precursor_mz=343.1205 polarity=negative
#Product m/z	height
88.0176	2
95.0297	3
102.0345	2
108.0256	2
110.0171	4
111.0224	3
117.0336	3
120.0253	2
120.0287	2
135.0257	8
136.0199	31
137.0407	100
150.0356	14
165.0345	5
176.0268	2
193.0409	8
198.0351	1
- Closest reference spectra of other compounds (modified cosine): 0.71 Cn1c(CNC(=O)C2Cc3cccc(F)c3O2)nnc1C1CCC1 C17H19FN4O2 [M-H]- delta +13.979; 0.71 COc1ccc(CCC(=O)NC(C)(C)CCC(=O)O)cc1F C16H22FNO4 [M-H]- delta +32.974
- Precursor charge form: [M-H]-
- Which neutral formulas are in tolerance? C17H17FN4O3 (-2.0 ppm), C9H18F2N6O6 (+6.4 ppm), C13H29O4PS2 (+9.6 ppm), C17H17F5N2 (-9.9 ppm); 74 CHNOPSFCl formulas within 10 ppm
- Candidate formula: C17H17FN4O3
- What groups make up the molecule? amide; benzene ring; pyrazole; aryl fluoride
- Proposed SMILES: Cn1nccc1C1OCCC1NC(=O)Cc1noc2ccc(F)cc12
- What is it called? 2-(5-fluoro-1,2-benzoxazol-3-yl)-N-[(2S,3S)-2-(1-methyl-1H-pyrazol-5-yl)oxolan-3-yl]acetamide
- Instrument: Bruker timsTOF Pro 2
- Energy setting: 60 eV
- Collision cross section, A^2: 187.0
